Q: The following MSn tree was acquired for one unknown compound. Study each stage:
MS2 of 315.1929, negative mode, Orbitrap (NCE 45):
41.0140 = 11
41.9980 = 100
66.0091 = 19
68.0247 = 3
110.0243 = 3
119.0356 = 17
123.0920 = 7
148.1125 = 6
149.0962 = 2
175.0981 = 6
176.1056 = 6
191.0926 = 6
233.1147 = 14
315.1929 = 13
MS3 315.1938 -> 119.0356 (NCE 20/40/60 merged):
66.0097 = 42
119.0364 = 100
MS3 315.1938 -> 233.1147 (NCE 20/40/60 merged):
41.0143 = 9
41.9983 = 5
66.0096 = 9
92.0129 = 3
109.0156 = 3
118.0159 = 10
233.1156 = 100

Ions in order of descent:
C16H23N6O- -(C6H10)-> C10H13N6O-
Adduct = [M-H]-
Formula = C16H24N6O
Name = 5,6-di(1-azepanyl)[1,2,5]oxadiazolo[3,4-b]pyrazine
Smiles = C1CCCN(c2nc3nonc3nc2N2CCCCCC2)CC1
